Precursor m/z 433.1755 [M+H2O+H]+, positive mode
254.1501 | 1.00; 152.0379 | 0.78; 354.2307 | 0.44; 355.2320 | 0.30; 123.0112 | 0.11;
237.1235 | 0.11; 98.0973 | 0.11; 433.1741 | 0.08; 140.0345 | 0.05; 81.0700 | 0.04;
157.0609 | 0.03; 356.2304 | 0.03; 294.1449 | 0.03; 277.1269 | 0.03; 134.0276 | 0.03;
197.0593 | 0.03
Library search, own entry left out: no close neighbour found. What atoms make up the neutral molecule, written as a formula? C17H26N4O6S. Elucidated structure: CCC1C(NC(=O)CC2CC(=O)NC2=O)CCN1C(=O)CN1CCCS1(=O)=O. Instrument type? Bruker timsTOF Pro 2. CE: 40 eV. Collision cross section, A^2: 194.5.
